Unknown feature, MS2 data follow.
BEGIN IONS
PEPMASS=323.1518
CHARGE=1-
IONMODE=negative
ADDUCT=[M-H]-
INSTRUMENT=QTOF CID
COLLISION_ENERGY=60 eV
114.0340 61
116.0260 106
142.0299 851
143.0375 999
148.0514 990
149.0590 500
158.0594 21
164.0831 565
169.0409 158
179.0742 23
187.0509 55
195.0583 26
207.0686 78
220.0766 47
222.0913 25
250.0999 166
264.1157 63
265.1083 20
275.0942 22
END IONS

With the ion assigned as [M-H]-, the free molecule has mass 323.1518 + 1.0073 = 324.1591.
35 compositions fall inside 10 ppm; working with C18H20N4O2 (+1.4 ppm; RDBE 11).
Product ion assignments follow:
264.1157 C16H14N3O-, loss of C2H5NO
187.0509 C10H7N2O2-, loss of C8H12N2
169.0409 C10H5N2O-, loss of C8H14N2O
164.0831 C8H10N3O-, loss of C10H9NO
148.0514 C7H6N3O-, loss of C11H13NO
142.0299 C9H4NO-, loss of C9H15N3O
114.0340 C8H4N-, loss of C10H15N3O2
These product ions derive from COc1ccc2cc(C(=O)Nc3[nH]nc(C(C)C)c3C)cnc2c1, molecular formula C18H20N4O2.
